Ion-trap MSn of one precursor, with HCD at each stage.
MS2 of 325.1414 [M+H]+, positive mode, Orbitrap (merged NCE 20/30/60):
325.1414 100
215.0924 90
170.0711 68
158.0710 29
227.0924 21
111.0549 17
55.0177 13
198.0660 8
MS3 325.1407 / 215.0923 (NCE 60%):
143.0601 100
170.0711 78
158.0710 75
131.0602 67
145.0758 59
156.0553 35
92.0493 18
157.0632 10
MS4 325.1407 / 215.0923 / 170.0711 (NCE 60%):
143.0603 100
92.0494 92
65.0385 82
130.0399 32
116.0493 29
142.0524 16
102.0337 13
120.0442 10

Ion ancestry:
C16H17N6O2+, minus C5H6N2O gives C11H11N4O+, minus CH3NO gives C10H8N3+
FORMULA: C16H16N6O2
SMILES: Cc1noc(CCN2CC(O)=C(c3nc4ccccc4[nH]3)C2=N)n1
